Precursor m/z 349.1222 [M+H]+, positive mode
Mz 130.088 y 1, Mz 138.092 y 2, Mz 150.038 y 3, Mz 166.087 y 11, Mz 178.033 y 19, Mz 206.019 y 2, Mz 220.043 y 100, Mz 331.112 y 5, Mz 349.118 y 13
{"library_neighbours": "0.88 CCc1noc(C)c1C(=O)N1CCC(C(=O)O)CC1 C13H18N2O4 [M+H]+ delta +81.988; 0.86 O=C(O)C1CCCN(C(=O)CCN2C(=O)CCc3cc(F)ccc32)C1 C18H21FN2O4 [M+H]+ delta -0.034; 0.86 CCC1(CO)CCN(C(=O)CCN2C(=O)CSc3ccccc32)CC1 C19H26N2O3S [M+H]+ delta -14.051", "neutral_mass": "348.1144", "formula": "C17H20N2O4S", "rdbe": "9", "groups": "carboxylic acid, amide, lactam, thioether, benzene ring, piperidine", "smiles": "O=C(O)C1CCCCN1C(=O)CCN1C(=O)CSc2ccccc21", "instrument": "Bruker timsTOF Pro 2", "collision_energy": "20 eV", "ccs": "179.9"}
